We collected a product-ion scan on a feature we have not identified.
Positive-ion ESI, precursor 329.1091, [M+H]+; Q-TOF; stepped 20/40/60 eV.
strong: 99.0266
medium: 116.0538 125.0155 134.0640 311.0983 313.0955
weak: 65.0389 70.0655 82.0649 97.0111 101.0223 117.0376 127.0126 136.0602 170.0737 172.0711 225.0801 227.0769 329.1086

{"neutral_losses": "H2O (water) to 311.0983", "formula": "C15H21ClN2O2S", "groups": "alcohol; urea; thioether; benzene ring; aryl chloride", "smiles": "O=C(NCCCc1ccc(Cl)cc1)NCC1(O)CCSC1"}
